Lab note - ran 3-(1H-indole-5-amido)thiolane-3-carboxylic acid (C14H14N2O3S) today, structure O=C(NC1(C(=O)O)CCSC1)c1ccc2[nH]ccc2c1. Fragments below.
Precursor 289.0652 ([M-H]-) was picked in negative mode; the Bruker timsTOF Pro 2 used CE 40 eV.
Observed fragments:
strong (>30%): 158.062 199.088 [C12H11N2O-]
medium (5-30%): 116.051 [C8H6N-]
weak (<5%): 115.043 [C8H5N-] 159.056 [C9H7N2O-]
